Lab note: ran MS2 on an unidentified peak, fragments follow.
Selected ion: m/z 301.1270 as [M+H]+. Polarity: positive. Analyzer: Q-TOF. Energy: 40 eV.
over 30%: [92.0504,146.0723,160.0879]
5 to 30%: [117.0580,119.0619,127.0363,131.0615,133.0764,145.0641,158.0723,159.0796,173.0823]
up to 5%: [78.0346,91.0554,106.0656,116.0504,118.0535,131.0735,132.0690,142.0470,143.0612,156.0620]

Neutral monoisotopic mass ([M+H]+): 301.1270 - 1.0073 = 300.1197 Da
39 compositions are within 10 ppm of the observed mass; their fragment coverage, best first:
C13H15F3N4O -0.2 ppm, 100%
C11H12N10O +0.6 ppm, 100%
C16H14F2N4 +3.6 ppm, 100%
Product-ion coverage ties C16H14F2N4 with C11H12N10O; formula assigned as C16H14F2N4 (+3.6 ppm, RDBE 11).
Assign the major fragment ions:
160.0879 C9H10N3+, loss of C7H5F2N
159.0796 C9H9N3+, loss of C7H6F2N
146.0723 C8H8N3+, loss of C8H7F2N
127.0363 C7H5F2+, loss of C9H10N4
92.0504 C6H6N+, loss of C10H9F2N3
Portions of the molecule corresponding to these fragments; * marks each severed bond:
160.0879 *Cc1ccc(-n2cccn2)nc1
159.0796 *Cc1ccc(-n2cccn2)nc1
146.0723 *c1ccc(-n2cccn2)nc1
127.0363 *Cc1c(F)cccc1F
The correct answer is [(2,6-difluorophenyl)methyl]({[6-(1H-pyrazol-1-yl)pyridin-3-yl]methyl})amine, C16H14F2N4, SMILES Fc1cccc(F)c1CNCc1ccc(-n2cccn2)nc1.
